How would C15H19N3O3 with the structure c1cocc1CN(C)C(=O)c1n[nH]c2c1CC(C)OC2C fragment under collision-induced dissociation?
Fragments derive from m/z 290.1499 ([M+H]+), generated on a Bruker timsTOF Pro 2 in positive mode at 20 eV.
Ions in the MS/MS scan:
strong (>30%): 81.0348 [C5H5O+]
medium (5-30%): 290.1509 [C15H20N3O3+] 177.0670 [C9H9N2O2+] 208.1091 [C10H14N3O2+] 233.1291 179.0823 [C9H11N2O2+] 222.1245 [C11H16N3O2+] 215.0823 [C12H11N2O2+] 246.1242 [C13H16N3O2+] 259.1086 [C14H15N2O3+]
